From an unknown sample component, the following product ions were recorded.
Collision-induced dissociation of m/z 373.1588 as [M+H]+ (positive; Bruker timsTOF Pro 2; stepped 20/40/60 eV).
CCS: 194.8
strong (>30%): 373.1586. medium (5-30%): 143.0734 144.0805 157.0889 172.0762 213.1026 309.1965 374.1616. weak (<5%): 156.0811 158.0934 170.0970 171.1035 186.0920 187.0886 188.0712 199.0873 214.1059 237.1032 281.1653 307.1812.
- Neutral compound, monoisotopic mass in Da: 372.1508
- Which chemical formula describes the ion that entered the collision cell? C20H25N2O3S+
- Dominant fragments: 309.1965 C20H25N2O+, 307.1812 C20H23N2O+, 213.1026 C13H13N2O+, 172.0762 C11H10NO+, 143.0734 C10H9N+
- Suggest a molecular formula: C20H24N2O3S
- Annotated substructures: amide; benzene ring; pyridine
- Structure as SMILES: Cc1ccc2cc(C(=O)N3CCS(=O)(=O)C4(CCCCC4)C3)ccc2n1
